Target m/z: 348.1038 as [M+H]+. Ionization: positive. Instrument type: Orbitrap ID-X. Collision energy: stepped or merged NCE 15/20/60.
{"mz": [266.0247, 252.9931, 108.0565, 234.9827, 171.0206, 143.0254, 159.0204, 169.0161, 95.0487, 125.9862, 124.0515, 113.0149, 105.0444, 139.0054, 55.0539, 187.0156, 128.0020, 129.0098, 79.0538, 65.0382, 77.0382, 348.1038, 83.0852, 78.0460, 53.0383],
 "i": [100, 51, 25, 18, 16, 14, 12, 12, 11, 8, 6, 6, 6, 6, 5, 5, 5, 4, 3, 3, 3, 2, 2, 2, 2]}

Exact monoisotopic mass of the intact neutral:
347.0958
Deduce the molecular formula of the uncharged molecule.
C15H22ClNO4S
Structure, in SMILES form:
COc1cc(S(=O)(=O)N(C)C2CCCCC2)c(OC)cc1Cl
